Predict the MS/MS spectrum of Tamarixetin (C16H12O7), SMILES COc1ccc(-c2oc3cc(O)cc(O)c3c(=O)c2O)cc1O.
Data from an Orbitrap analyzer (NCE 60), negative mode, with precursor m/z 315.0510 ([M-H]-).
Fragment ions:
over 30%: m/z 151.003 [C7H3O4-], 107.013 [C6H3O2-], 300.026 [C15H8O7-], 63.023 [C5H3-], 164.011 [C8H4O4-], 148.016 [C8H4O3-], 83.013
5 to 30%: m/z 271.024 [C14H7O6-]
